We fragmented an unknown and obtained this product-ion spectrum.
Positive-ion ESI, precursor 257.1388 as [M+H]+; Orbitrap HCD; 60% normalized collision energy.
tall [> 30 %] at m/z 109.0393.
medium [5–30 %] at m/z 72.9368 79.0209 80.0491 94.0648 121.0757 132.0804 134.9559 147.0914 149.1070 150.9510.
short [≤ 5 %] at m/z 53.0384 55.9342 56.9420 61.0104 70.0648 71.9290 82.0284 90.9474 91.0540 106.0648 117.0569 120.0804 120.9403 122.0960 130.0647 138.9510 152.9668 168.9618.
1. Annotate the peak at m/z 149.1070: C9H13N2+
2. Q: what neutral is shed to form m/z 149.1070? C5H4N2O
3. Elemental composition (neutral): C14H16N4O
4. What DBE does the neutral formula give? 9
5. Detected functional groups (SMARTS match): amide; pyridine; pyrrolidine; pyrazole
6. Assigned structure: Cc1[nH]ncc1C(=O)N1CCCC1c1cccnc1
